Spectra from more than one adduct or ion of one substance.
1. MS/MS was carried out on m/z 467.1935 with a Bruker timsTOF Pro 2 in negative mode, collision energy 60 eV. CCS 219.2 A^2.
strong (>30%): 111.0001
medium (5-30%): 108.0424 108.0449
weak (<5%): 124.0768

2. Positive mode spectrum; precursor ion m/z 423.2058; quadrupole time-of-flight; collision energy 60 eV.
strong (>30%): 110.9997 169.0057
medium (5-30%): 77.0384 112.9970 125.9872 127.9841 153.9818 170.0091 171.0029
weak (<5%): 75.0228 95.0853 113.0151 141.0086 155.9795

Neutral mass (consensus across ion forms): 422.1953 from 467.1935 as [M+HCOO]-; 422.1985 from 423.2058 as [M+H]+
FORMULA	C22H31ClN2O4
FRAGMENTS	from the [M+HCOO]- precursor, 124.0768 C7H10NO-, 111.0001 C6H4Cl-, 108.0449 C6H6NO-
SMILES	COc1ccc(Cl)cc1C(=O)N1CCC(C(=O)NC2C(C)C(OC)C2(C)C)CC1
NAME	1-(5-chloro-2-methoxybenzoyl)-N-(3-methoxy-2,2,4-trimethylcyclobutyl)piperidine-4-carboxamide
